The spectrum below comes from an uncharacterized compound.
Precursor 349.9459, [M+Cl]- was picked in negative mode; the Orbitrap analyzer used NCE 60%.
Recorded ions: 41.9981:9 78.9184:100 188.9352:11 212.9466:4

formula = C9H7BrFN5O2
smiles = Nc1nonc1C(=Nc1ccc(F)c(Br)c1)NO
name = IDO-IN-1
